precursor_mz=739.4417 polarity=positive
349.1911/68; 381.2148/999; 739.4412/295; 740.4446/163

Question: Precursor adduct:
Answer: [2M+Na]+
Question: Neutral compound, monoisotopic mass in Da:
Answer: 358.2256
Question: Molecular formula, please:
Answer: C21H30N2O3
Question: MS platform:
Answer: Bruker timsTOF Pro 2
Question: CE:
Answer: 20 eV
Question: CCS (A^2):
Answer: 267.3
